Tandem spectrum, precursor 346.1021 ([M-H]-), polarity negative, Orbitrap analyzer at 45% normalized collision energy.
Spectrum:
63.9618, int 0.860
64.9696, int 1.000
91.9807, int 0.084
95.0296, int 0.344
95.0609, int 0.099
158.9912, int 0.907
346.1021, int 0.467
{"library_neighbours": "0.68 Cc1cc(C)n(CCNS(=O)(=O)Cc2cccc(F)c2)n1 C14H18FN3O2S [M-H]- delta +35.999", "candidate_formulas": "C20H17N3OS (+0.4 ppm), C12H18F5N3OS (+0.9 ppm), C15H20F2NO4P (-1.2 ppm), C17H18FN3O2S (-2.9 ppm); 43 CHNOPSFCl formulas within 5 ppm", "formula": "C17H18FN3O2S"}
